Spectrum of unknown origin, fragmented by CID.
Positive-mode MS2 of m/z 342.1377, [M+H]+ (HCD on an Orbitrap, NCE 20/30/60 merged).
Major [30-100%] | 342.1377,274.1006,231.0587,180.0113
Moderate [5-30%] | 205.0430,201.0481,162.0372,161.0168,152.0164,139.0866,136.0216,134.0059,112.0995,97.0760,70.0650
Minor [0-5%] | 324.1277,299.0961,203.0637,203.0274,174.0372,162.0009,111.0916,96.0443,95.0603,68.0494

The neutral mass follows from [M+H]+ as 342.1377 - 1.0073 = 341.1304 Da.
Mass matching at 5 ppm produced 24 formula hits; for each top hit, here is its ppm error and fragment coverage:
C16H21ClFN3O2 -0.6 ppm, 71%
C17H19N5OS -1.8 ppm, 79%
C11H18F3N5O4 -1.9 ppm, 76%
C17H19N5OS explains m/z 136.0216 as C7H6NS+, a fragment for which C11H18F3N5O4 has no subformula.
Fragment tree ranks C17H19N5OS first (-1.8 ppm, RDBE 11).
Proposed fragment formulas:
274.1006 C14H16N3OS+, loss of C3H4N2
231.0587 C12H11N2OS+, loss of C5H9N3
205.0430 C10H9N2OS+, loss of C7H11N3
201.0481 C11H9N2S+, loss of C6H11N3O
70.0650 C4H8N+, loss of C13H12N4OS
Q: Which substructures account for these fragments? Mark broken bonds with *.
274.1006 *CCN1CCN(C(=O)c2nc3ccccc3s2)CC1
231.0587 *CCN(CC*)C(=O)c1nc2ccccc2s1
The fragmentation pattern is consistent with O=C(c1nc2ccccc2s1)N1CCN(CCn2cccn2)CC1, formula C17H19N5OS.
